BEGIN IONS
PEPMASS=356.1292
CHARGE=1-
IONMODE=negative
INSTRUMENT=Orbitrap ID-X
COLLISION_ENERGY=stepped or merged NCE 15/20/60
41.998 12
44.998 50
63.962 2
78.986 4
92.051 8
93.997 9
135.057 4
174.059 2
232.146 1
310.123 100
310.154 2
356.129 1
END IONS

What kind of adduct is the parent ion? [M+HCOO]-. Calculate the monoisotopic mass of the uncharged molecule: 311.1304. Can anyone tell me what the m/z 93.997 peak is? CH4NO2S-. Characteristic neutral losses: CH2O2 (formic acid from the adduct) to 310.123. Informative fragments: 41.998 = cyanate. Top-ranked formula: C14H21N3O3S. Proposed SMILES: Cc1ncccc1C(=O)NCC1CCN(S(C)(=O)=O)CC1.
